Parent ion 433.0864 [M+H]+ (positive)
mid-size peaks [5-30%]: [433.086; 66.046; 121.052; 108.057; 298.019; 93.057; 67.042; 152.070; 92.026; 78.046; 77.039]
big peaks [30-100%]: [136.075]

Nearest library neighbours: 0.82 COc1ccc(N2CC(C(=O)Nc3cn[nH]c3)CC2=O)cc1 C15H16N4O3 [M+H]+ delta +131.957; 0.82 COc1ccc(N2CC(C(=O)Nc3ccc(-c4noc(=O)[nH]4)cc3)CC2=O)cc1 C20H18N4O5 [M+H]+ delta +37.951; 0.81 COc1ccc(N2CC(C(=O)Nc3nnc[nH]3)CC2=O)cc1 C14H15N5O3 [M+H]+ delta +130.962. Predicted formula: C19H21BrN4O3. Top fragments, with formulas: 298.019 C11H13BrN3O2+, 152.070 C8H10NO2+, 136.075 C8H10NO+, 121.052 C7H7NO+, 108.057 C7H8O+, 93.057 C6H7N+, 67.042 C4H5N+, 66.046 C5H6+. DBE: 11. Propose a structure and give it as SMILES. COc1ccc(N2CC(C(=O)N3CC(Cn4cc(Br)cn4)C3)CC2=O)cc1. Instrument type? Orbitrap ID-X, MSn scans merged into one pseudo-MS2. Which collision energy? stepped or merged NCE 20/30/40/60.
